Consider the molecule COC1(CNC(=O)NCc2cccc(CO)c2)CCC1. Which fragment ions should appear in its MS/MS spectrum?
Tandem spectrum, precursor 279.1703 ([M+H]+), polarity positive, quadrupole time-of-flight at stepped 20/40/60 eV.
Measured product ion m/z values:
67.0545 23 = C5H7+
77.0386 18 = C6H5+
84.0809 100 = C5H10N+
91.0542 16 = C7H7+
116.1075 42 = C6H14NO+
121.0650 40 = C8H9O+
229.1342 15 = C14H17N2O+
247.1447 63 = C14H19N2O2+
CCS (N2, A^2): 162.6
